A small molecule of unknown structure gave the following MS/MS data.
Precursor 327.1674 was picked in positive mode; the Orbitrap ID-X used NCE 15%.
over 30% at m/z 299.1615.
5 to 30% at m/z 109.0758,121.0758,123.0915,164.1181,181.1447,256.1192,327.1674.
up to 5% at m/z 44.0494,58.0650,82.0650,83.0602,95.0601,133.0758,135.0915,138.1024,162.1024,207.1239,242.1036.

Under [M+H]+, neutral M equals 327.1674 - 1.0073 = 326.1601 Da.
5 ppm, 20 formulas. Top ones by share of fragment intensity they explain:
C11H23FN4O6 -0.1 ppm, 60%
C15H18N8O -0.7 ppm, 100%
C17H21F3N2O -1.5 ppm, 67%
C12H27FN4OS2 -2.8 ppm, 60%
C12H19FN8O2 -4.2 ppm, 98%
Best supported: C15H18N8O, mass error -0.7 ppm, RDBE 11.
With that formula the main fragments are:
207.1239 C10H15N4O+, loss of C5H4N4
181.1447 C9H17N4+, loss of C6H2N4O
164.1181 C9H14N3+, loss of C6H5N5O
162.1024 C9H12N3+, loss of C6H7N5O
123.0915 C7H11N2+, loss of C8H8N6O
121.0758 C7H9N2+, loss of C8H10N6O
109.0758 C6H9N2+, loss of C9H10N6O
Fragment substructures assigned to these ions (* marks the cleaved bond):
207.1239 *C(=O)NC1CN(C)CC1c1cncn1C
181.1447 *NC1CN(C)CC1c1cncn1C
164.1181 *C1CN(C)CC1c1cncn1C
162.1024 *C1CN(C)CC1c1cncn1C
Result: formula C15H18N8O, SMILES CN1CC(NC(=O)c2ccn3nnnc3c2)C(c2cncn2C)C1
